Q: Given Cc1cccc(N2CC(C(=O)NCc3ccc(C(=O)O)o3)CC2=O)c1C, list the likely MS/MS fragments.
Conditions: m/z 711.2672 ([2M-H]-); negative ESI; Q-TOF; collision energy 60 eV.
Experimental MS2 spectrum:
| m/z | rel. int. | ion |
|---|---|---|
| 178.051 | 100 | C9H8NO3- |
| 98.025 | 8 | C4H4NO2- |
| 96.045 | 7 | C5H6NO- |
| 150.056 | 4 | C8H8NO2- |
Ion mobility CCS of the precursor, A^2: 261.2
